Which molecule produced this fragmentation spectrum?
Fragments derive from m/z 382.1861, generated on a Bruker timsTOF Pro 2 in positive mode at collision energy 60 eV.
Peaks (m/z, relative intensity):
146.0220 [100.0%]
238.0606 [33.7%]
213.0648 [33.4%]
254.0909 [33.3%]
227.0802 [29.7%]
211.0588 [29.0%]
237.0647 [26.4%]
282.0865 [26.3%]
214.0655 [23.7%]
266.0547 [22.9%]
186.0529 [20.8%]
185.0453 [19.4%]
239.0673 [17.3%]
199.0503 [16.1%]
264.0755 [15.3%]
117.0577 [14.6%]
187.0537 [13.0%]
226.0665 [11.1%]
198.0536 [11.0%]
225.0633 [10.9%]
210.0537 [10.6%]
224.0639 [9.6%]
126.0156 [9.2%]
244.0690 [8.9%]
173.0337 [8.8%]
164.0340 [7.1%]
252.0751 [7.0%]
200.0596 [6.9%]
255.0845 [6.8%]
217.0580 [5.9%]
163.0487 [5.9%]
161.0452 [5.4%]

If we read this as [M+H]+, the neutral should be 382.1861 - 1.0073 = 381.1788 Da.
Taking C18H22F3N5O from the 61 candidates at 10 ppm (+3.1 ppm error, RDBE 9).
MS2 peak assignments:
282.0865 C13H11F3N3O+, loss of C5H12N2
254.0909 C12H11F3N3+, loss of C6H12N2O
238.0606 C11H7F3N3+, loss of C7H16N2O
237.0647 C12H8F3N2+, loss of C6H15N3O
146.0220 C6H3F3N+, loss of C12H20N4O
The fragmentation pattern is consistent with CC(C)c1c(C(=O)N2CCC(CN)C2)cnn1-c1ccc(C(F)(F)F)cn1, formula C18H22F3N5O.
